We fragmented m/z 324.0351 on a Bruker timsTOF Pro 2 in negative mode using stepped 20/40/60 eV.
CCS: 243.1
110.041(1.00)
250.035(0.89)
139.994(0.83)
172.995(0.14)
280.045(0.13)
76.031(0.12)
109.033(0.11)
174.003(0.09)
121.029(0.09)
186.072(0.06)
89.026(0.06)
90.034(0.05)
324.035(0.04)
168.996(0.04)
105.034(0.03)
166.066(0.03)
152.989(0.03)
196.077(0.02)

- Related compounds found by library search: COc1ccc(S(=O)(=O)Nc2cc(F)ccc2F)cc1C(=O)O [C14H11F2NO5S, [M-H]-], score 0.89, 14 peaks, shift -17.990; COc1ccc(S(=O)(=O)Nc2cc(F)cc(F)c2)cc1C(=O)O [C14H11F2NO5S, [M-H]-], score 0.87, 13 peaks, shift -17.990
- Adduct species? [M-H]-
- Formula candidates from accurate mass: C8H11F4NO8 (+0.9 ppm), C14H12FNO5S (+1.1 ppm), C10H3F4N9 (-7.3 ppm); 81 CHNOPSFCl formulas within 10 ppm
- State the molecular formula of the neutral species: C14H12FNO5S
- Name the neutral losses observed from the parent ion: CO2 (carbon dioxide) to 280.045
- Which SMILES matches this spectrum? COc1ccc(S(=O)(=O)Nc2ccccc2F)cc1C(=O)O
- What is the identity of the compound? 5-[(2-fluorophenyl)sulfamoyl]-2-methoxybenzoic acid
